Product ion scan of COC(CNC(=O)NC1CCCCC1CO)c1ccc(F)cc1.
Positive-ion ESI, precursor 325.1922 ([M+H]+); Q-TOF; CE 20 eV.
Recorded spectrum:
[
(325.1932 6)
(293.1665 71)
(275.1556 3)
(181.0779 4)
(170.0984 11)
(138.0721 100)
(130.1231 19)
(95.0861 6)
]
